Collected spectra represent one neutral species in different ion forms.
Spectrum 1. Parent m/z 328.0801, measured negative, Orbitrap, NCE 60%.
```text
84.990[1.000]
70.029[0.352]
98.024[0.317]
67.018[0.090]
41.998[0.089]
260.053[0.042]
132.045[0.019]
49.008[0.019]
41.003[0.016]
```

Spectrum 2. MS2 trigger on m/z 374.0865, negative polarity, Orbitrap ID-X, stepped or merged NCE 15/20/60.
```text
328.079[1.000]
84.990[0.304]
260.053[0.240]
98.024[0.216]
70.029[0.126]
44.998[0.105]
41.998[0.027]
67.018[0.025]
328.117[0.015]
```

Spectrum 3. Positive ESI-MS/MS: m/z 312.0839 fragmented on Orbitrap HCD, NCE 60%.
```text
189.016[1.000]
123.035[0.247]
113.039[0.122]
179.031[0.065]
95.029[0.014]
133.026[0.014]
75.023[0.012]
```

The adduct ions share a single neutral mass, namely 329.0874 from 328.0801 as [M-H]-; 329.0883 from 374.0865 as [M+HCOO]-; 329.0872 from 312.0839 as [M+H-H2O]+.
Q: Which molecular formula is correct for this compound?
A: C15H14F3NO4
Q: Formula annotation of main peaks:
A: from the [M+H-H2O]+ precursor, 189.016 C8H4F3O2+
Q: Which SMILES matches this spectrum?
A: CC(O)(CNC(=O)c1ccc(OC(F)(F)F)cc1)c1ccco1
